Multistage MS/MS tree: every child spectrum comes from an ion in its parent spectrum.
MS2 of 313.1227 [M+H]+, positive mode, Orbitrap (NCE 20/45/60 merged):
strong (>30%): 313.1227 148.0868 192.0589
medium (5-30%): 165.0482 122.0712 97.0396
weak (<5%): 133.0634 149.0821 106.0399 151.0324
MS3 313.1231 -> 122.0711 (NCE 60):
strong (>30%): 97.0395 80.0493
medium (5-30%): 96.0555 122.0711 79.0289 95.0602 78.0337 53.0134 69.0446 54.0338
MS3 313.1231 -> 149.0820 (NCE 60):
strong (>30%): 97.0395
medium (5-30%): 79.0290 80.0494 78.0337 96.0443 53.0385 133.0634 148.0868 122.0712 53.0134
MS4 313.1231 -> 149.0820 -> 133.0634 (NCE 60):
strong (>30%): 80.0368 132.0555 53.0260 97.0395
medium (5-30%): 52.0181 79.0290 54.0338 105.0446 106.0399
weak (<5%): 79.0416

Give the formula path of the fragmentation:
C15H17N6S+ -(C9H9N3S)-> C6H8N3+
C15H17N6S+ -(C8H8N2S)-> C7H9N4+ -(H2N)-> C7H7N3+
{"formula": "C15H16N6S", "smiles": "Cc1csc2c(N3CCN(c4ncccn4)CC3)ncnc12"}
